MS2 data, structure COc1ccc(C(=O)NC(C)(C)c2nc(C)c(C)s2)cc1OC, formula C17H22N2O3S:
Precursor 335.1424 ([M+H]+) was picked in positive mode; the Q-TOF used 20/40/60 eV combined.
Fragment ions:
Big peaks (>30%): 154.0692 [C8H12NS+]
Mid-size peaks (5-30%): 165.0552 [C9H9O3+], 87.0262, 156.0654
Small peaks (<5%): 114.0374 [C5H8NS+]
